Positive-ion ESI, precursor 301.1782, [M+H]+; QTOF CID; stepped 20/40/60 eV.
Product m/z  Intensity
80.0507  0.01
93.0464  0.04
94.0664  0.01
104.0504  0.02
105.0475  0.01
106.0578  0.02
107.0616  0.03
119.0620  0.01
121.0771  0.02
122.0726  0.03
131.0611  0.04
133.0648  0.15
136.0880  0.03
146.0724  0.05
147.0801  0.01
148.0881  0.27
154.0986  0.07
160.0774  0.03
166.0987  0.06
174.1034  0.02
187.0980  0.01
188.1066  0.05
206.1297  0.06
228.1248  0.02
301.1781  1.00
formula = C15H20N6O
groups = methoxy, pyrrolidine, pyrimidine
smiles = C1CC(c2ccc(N)nn2)N(c2cc(C)nc(COC)n2)C1
name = 6-{1-[2-(methoxymethyl)-6-methylpyrimidin-4-yl]pyrrolidin-2-yl}pyridazin-3-amine
